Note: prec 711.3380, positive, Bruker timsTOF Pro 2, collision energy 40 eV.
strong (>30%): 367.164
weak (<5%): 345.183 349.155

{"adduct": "[2M+Na]+", "formula": "C19H24N2O4"}
